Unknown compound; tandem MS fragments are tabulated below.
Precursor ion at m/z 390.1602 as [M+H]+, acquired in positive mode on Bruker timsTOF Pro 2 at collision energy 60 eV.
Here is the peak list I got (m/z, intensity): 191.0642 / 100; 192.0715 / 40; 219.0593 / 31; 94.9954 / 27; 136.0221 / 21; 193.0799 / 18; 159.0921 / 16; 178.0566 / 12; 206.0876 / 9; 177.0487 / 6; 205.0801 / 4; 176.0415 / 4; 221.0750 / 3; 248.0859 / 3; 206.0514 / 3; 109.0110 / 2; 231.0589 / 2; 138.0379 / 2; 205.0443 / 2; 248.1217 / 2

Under [M+H]+, neutral M equals 390.1602 - 1.0073 = 389.1529 Da.
Formula: C18H23N5O3S, +2.0 ppm, RDBE 10 (one of 104 candidates at 10 ppm).
Given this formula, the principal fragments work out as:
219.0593 C11H11N2OS+, loss of C7H13N3O2
193.0799 C10H13N2S+, loss of C8H11N3O3
192.0715 C10H12N2S+, loss of C8H12N3O3
191.0642 C10H11N2S+, loss of C8H13N3O3
178.0566 C9H10N2S+, loss of C9H14N3O3
Bond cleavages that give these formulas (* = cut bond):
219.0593 *C(=O)c1sc2nc(CC)nc(C)c2c1C
193.0799 *c1sc2nc(CC)nc(C)c2c1C
192.0715 *c1sc2nc(CC)nc(C)c2c1C
191.0642 *c1sc2nc(CC)nc(C)c2c1C
In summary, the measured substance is n1c(CC)nc(C)c2c(C)c(C(=O)N3CCN(CC(=O)NC)C(=O)C3)sc12, of composition C18H23N5O3S.
